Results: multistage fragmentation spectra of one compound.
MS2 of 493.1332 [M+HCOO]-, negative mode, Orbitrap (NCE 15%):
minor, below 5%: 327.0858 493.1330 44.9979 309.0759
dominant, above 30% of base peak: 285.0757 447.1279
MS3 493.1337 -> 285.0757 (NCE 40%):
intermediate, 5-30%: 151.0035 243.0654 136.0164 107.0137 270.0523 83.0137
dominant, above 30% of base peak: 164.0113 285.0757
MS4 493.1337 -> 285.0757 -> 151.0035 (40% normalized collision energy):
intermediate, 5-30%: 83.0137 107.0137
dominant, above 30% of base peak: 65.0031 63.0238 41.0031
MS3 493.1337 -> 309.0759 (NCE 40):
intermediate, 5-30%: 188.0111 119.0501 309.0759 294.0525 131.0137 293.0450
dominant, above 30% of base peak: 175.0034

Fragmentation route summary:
C23H25O12- -(C7H12O7)-> C16H13O5- -(C9H10O)-> C7H3O4-
C23H25O12- -(C5H12O7)-> C18H13O5-
1. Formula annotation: C22H24O10
2. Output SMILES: COc1ccc(C2CC(=O)c3c(O)cc(OC4OC(CO)C(O)C(O)C4O)cc3O2)cc1
3. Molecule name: Isosakuranin
